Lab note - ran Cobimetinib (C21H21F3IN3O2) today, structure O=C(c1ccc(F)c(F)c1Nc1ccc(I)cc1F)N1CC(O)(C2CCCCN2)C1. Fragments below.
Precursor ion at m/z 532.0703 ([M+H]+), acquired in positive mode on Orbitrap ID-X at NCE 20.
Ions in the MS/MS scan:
- INTENSE (> 30 %): 84.0804 [C5H10N+] 140.1068 [C8H14NO+] 249.0398 [C13H6F3NO+]
- MODERATE (5–30 %): 110.0961 [C7H12N+] 112.1118 [C7H14N+] 122.0962 [C8H12N+] 139.1227 [C8H15N2+] 157.1335 [C8H17N2O+] 532.0715 [C21H22F3IN3O2+]
- FAINT (≤ 5 %): 95.0852 [C7H11+] 126.0909 [C7H12NO+] 137.1069 [C8H13N2+]
